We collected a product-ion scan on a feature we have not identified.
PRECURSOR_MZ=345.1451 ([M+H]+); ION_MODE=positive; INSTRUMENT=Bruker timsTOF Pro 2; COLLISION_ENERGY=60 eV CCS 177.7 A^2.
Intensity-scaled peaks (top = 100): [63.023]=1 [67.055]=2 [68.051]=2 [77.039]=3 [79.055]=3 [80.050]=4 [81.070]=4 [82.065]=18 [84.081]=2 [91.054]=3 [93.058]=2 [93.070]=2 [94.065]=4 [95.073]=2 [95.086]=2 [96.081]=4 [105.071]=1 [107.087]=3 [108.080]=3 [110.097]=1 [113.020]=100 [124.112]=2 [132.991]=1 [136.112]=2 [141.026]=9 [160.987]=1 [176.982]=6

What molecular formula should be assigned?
C16H22F2N2O2S
Structure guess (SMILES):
CC1(C)CNC1C1CCN(S(=O)(=O)c2cc(F)cc(F)c2)CC1
Give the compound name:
1-(3,5-difluorobenzenesulfonyl)-4-(3,3-dimethylazetidin-2-yl)piperidine
